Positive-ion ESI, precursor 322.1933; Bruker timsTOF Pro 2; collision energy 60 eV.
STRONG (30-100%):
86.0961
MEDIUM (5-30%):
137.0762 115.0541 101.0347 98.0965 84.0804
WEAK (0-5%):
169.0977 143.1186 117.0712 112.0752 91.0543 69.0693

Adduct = [M+H]+
Formula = C17H24FN3O2
Smiles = Cc1cc(F)ccc1CCNC(=O)NCC(=O)N1CCCCC1
Name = 3-[2-(4-fluoro-2-methylphenyl)ethyl]-1-[2-oxo-2-(piperidin-1-yl)ethyl]urea
